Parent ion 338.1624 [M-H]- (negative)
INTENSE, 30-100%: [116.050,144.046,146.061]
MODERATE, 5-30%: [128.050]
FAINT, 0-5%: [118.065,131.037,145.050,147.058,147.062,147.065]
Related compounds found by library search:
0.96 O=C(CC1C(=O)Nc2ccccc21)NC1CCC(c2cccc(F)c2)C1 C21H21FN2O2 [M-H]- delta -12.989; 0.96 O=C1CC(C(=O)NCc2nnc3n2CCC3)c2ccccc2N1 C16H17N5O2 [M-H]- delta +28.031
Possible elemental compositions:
C9H23FN9O2P (+0.1 ppm), C18H21N5O2 (+0.4 ppm), C13H22ClN9 (+3.0 ppm), C13H27FN3O4P (-7.8 ppm); 31 CHNOPSFCl formulas within 10 ppm
Which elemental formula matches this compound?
C18H21N5O2
Give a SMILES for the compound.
O=C1CC(C(=O)NCc2nnc3n2CCCCC3)c2ccccc2N1
Instrument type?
Bruker timsTOF Pro 2
CE:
60 eV
Collision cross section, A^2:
176.2
